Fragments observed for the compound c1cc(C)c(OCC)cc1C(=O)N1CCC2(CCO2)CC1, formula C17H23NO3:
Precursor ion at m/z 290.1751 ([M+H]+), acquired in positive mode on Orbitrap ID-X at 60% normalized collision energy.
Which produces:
79.0544 / 0.53 = C6H7+
81.0701 / 0.04 = C6H9+
91.0545 / 0.68 = C7H7+
95.0495 / 0.17 = C6H7O+
105.0703 / 0.19 = C8H9+
106.0417 / 0.10 = C7H6O+
107.0496 / 0.14 = C7H7O+
107.0859 / 0.08 = C8H11+
109.0652 / 0.17 = C7H9O+
115.0547 / 0.11 = C9H7+
121.0653 / 0.06 = C8H9O+
125.0602 / 0.16 = C7H9O2+
135.0447 / 0.62 = C8H7O2+
135.0811 / 0.06 = C9H11O+
153.0917 / 0.42
163.0762 / 1.00 = C10H11O2+
